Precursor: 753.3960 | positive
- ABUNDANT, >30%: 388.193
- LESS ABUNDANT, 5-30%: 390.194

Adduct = [2M+Na]+
Formula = C20H31NO3S
Instrument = Bruker timsTOF Pro 2
Collision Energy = 20 eV
Ccs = 266.9
